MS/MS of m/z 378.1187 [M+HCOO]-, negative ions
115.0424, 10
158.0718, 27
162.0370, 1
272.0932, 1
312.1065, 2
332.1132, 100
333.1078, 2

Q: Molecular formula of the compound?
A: C16H14F3N5
Q: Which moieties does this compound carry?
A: pyridine, pyrazole, trifluoromethyl
Q: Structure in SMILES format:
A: FC(F)(F)c1ccnc(NCc2cn(C)nc2-c2ccncc2)c1
Q: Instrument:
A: Bruker timsTOF Pro 2
Q: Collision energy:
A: stepped 20/40/60 eV
Q: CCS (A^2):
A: 199.8
